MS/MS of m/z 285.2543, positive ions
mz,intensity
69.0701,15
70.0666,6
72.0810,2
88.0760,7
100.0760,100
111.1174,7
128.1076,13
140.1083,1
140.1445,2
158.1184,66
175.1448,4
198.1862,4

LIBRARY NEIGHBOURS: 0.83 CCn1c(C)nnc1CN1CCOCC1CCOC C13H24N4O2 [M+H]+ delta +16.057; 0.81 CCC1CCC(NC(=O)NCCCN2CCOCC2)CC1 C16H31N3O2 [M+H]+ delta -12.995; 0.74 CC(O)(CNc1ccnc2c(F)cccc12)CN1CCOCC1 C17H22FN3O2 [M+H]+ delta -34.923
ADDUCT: [M+H]+
FORMULA: C16H32N2O2
FRAGMENTS: 198.1862 C12H24NO+, 158.1184 C8H16NO2+, 128.1076 C7H14NO+, 111.1174 C8H15+, 100.0760 C5H10NO+, 88.0760 C4H10NO+, 70.0666 C4H8N+, 69.0701 C5H9+
DIAGNOSTIC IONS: 100.0760 = methylene-morpholinium
SMILES: CC1CCC(NCC(C)(O)CN2CCOCC2)C(C)C1
INSTRUMENT: Bruker timsTOF Pro 2
COLLISION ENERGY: 40 eV
CCS: 166.3
